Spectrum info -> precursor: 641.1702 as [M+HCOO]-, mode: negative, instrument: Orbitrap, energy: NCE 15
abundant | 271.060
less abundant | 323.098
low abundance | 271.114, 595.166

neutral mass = 596.1741
candidate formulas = C24H24N10O9 (-1.3 ppm), C17H29F4N8O9P (-1.9 ppm), C21H31Cl2F5N6O4 (+2.7 ppm), C27H32O15 (-3.6 ppm); 427 CHNOPSFCl formulas within 5 ppm
formula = C27H32O15
np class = Polyketides > Xanthones
smiles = c1(O)cc2cc(OC)cc(OC3OC(COC4OC(CO)C(O)C(O)C4O)C(O)C(O)C3O)c2c2oc(C)cc(=O)c12
name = Isorubrofusarin-6-O-|A-gentiobioside
